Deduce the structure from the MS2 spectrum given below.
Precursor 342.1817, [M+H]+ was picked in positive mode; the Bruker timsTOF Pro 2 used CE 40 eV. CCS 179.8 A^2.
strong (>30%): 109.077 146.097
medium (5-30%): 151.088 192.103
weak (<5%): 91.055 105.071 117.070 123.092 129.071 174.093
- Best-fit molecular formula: C19H23N3O3
- Proposed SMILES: Cc1nn(C)cc1CCC(=O)N1CCC(C(=O)O)(c2ccccc2)C1
